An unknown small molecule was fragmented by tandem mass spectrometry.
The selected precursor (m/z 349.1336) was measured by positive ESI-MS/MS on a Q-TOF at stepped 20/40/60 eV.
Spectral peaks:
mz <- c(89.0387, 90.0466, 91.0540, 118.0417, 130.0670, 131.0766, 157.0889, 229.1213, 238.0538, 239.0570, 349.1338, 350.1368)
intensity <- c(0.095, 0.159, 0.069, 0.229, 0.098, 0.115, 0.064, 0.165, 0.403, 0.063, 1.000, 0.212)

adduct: [M+H]+
formula: C16H20N4O3S
smiles: c1(S(=O)(=O)NC2CC2)ccc(C)c(C(=O)Nc2cc(C)nn2C)c1
